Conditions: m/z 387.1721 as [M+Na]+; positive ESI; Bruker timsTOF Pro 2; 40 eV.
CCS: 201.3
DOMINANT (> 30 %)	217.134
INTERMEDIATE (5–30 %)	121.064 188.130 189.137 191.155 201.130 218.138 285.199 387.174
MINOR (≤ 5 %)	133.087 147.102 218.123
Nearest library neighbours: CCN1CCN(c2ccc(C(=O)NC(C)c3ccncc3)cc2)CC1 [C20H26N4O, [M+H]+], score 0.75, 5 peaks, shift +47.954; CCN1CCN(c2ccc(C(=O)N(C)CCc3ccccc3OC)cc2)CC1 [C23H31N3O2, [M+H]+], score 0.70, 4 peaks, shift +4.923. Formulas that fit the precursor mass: C19H26ClFN4 (-0.3 ppm), C19H28N2O3S (+2.2 ppm), C13H29N6O2PS (+5.1 ppm), C16H32N2O3S2 (-7.0 ppm), C16H30ClFN4S (-9.6 ppm); 57 CHNOPSFCl formulas within 10 ppm. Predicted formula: C19H28N2O3S. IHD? 7. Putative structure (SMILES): Cc1ccc(C)c(N2CCN(C(=O)CC3(CS(C)(=O)=O)CC3)CC2)c1.
